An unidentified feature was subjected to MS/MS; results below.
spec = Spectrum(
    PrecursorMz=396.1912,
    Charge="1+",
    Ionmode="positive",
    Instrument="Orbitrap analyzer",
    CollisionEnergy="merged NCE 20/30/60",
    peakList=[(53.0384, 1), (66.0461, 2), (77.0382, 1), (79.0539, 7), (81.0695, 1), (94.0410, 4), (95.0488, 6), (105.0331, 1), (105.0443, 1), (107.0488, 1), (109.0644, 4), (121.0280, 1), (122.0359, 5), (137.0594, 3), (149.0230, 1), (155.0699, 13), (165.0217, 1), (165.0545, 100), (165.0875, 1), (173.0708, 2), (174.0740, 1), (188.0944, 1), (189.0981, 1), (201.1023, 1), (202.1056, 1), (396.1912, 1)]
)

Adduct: [M+H]+
Formula: C22H25N3O4
Smiles: COc1ccc(C(=O)N2CCN(c3ccc4c(c3)CCC(=O)N4)CC2)cc1OC
Name: vesnarinone
